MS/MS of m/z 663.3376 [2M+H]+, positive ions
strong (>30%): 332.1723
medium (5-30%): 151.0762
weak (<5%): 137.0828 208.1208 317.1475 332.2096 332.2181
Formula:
C16H21N5O3
Compound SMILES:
COc1c(CNC(=O)C2Cn3c(C)nnc3CN2)cccc1OC
Instrument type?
Bruker timsTOF Pro 2
CE:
20/40/60 eV combined
Collision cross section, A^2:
244.6
